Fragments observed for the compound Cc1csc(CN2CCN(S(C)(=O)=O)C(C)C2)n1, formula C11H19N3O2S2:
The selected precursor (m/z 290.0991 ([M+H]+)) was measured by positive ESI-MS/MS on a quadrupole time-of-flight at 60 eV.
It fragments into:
{"ions": [[68.0509,19],[70.0663,68],[70.9958,25],[72.0040,68],[82.0662,30],[84.0818,96],[85.0119,16],[96.0693,14],[97.0767,100],[111.0924,98],[112.0223,64],[191.0858,35]]}
CCS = 157.8
